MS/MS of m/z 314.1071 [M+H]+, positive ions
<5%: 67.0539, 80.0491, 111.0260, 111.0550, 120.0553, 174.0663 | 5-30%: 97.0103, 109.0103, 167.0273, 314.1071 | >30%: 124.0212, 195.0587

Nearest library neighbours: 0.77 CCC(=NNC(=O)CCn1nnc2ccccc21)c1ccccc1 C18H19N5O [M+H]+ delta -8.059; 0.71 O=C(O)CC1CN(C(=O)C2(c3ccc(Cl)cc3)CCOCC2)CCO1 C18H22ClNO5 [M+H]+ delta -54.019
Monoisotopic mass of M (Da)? 313.0997
Candidate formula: C15H15N5OS
Functional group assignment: amide; benzene ring; thiophene
Elucidated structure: O=C(CCn1nnc2ccccc21)NN=C(C)c1cccs1
MS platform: Orbitrap ID-X
Energy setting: NCE 15/20/60 merged
